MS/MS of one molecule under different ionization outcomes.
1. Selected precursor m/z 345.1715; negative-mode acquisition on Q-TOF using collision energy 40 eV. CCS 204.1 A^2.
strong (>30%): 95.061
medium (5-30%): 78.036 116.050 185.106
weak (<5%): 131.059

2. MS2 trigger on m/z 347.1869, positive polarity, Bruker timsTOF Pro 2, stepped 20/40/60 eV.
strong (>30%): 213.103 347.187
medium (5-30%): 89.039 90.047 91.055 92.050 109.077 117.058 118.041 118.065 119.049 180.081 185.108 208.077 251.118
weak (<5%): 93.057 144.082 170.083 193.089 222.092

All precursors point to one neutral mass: 346.1788 from 345.1715 as [M-H]-; 346.1796 from 347.1869 as [M+H]+.
{"formula": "C21H22N4O", "fragments": "from the [M+H]+ precursor, 251.118 C16H15N2O+; 213.103 C13H13N2O+; 185.108 C12H13N2+; 119.049 C8H7O+; 91.055 C7H7+", "smiles": "Cc1cc(C)nn1Cc1cccc(C(=O)NC2CC2c2cccnc2)c1"}
